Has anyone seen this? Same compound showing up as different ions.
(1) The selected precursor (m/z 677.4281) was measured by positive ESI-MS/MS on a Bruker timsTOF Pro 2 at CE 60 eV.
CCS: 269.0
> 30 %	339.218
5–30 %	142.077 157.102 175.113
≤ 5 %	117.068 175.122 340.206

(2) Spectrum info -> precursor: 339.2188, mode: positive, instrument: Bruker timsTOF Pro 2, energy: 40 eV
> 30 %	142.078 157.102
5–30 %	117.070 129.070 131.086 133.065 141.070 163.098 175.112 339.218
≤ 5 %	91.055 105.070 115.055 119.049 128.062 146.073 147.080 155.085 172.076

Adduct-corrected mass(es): 338.2104 from 677.4281 as [2M+H]+, 338.2115 from 339.2188 as [M+H]+.
formula: C20H26N4O
fragments: from the [2M+H]+ precursor, 339.218 C20H27N4O+, 175.113 C12H15O+, 157.102 C12H13+, 142.077 C11H10+, 117.068 C9H9+
smiles: CCC(C)(C)c1ccccc1C(=O)N1CCn2c(nnc2C2CC2)C1
